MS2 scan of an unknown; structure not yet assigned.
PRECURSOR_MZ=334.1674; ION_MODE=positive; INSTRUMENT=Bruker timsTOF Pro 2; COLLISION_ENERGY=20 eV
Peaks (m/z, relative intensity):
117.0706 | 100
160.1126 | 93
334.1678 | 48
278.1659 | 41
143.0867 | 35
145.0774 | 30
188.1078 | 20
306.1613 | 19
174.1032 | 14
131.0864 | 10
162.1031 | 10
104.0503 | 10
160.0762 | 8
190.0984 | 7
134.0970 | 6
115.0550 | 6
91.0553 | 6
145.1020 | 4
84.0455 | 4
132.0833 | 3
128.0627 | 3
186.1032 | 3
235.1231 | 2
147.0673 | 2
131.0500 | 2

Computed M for [M+H]+: 334.1674 - 1.0073 = 333.1601
Mass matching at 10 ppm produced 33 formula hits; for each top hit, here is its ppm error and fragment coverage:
C16H20FN5O2 +0.1 ppm, 99%
C17H24N3O2P -1.5 ppm, 89%
C19H19N5O +3.5 ppm, 99%
C14H19F4N5 +7.4 ppm, 88%
Result: C19H19N5O (+3.5 ppm, RDBE 13). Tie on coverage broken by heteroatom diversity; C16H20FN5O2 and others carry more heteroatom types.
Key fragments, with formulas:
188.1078 C12H14NO+, loss of C7H6N4
160.1126 C11H14N+, loss of C8H6N4O
160.0762 C10H10NO+, loss of C9H10N4
134.0970 C9H12N+, loss of C10H8N4O
117.0706 C9H9+, loss of C10H11N5O
115.0550 C9H7+, loss of C10H13N5O
91.0553 C7H7+, loss of C12H13N5O; benzyl/tropylium
Bond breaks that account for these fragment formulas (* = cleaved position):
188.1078 *C(C)C(=O)NCC1Cc2ccccc21
160.0762 *C(=O)NCC1Cc2ccccc21
134.0970 *NCC1Cc2ccccc21
117.0706 *CC1Cc2ccccc21
Assigned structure c1ccccc1-c1nnn(C(C)C(=O)NCC2Cc3ccccc32)n1; molecular formula C19H19N5O.
